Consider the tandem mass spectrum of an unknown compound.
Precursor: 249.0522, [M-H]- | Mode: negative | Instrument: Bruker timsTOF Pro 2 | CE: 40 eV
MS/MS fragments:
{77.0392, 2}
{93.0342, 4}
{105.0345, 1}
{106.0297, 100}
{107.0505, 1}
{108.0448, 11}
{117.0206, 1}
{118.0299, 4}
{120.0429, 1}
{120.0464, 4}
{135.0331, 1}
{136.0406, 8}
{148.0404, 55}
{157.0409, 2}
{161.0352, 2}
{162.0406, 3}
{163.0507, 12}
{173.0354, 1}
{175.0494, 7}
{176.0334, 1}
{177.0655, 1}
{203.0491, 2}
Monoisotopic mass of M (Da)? 250.0590. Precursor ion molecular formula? C11H9N2O5-. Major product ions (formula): 163.0507 C8H7N2O2-, 148.0404 C8H6NO2-, 106.0297 C6H4NO-. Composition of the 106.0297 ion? C6H4NO-. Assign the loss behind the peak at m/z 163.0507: C3H2O3. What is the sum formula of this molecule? C11H10N2O5. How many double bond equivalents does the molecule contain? 8. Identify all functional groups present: carboxylic acid; amide; lactam; benzene ring. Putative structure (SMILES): c1(C(=O)NCC(=O)O)ccc2c(c1)NC(=O)CO2. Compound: 2-[(3-oxo-3,4-dihydro-2H-1,4-benzoxazin-6-yl)formamido]acetic acid.
